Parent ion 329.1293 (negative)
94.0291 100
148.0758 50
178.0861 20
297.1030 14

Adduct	[M-H]-
Formula	C18H19FN2O3
Fragments	178.0861 C10H12NO2-; 148.0758 C9H10NO-; 94.0291 C5H4NO-
Smiles	COc1cc(=O)n2c(c1C(=O)NCc1ccc(F)cc1)CCCC2
Instrument	Orbitrap ID-X
Collision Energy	30% (normalized)
